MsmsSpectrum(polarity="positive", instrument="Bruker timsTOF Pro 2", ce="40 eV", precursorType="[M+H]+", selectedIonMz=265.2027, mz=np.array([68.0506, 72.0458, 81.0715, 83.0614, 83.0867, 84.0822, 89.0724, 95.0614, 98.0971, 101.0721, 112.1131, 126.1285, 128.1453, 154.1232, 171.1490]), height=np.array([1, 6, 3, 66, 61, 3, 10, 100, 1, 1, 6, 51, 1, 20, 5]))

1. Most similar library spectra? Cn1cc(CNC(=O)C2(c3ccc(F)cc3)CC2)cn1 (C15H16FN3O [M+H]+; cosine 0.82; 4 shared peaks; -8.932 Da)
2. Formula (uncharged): C14H24N4O
3. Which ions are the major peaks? 154.1232 C9H16NO+; 126.1285 C8H16N+; 112.1131 C7H14N+; 95.0614 C5H7N2+; 89.0724 C3H9N2O+; 83.0867 C6H11+; 83.0614 C4H7N2+; 72.0458 C3H6NO+
4. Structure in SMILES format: CCN(C(=O)NCc1c[nH]nc1C)C1CCCCC1
